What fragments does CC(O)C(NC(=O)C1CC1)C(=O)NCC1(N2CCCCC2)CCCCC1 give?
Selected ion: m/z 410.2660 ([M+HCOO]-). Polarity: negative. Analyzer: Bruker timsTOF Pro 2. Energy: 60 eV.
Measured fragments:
81.0350:4[C5H5O-] 98.0620:6[C5H8NO-] 124.0406:44[C6H6NO2-] 167.1211:4 235.1453:75[C13H19N2O2-] 278.1878:4[C15H24N3O2-] 320.2358:100[C18H30N3O2-] 321.2345:4 321.2450:4 321.2538:3
Collision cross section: 199.4
